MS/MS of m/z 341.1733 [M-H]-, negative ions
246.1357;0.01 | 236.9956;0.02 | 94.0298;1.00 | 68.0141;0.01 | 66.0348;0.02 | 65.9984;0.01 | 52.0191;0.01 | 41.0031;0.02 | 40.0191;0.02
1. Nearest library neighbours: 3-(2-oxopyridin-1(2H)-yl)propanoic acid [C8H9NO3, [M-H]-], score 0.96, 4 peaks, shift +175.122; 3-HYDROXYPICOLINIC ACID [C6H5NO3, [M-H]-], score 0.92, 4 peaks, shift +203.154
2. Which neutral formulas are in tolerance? C17H22N6O2 (+0.4 ppm), C13H27FN2O7 (+1.0 ppm), C14H26ClF3N4 (+2.2 ppm), C22H27FS (-3.4 ppm); 23 CHNOPSFCl formulas within 5 ppm
3. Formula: C17H22N6O2
4. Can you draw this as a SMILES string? Cc1nc2n(n1)CC(NC(=O)N1CCC(Oc3ccncc3)C1)CC2
5. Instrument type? Orbitrap ID-X, MSn scans merged into one pseudo-MS2
6. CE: merged NCE 15/20/40/60
